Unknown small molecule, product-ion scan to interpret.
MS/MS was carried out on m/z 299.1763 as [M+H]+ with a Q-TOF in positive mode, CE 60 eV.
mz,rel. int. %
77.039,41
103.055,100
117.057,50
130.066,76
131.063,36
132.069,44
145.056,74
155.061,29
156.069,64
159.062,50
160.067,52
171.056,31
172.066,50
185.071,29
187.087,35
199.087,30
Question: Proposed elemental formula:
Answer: C18H22N2O2
Question: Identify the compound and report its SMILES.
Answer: COc1cccc2c(N3CCC(C4(O)CC4)CC3)nccc12
Question: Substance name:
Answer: 1-[1-(5-methoxyisoquinolin-1-yl)piperidin-4-yl]cyclopropan-1-ol
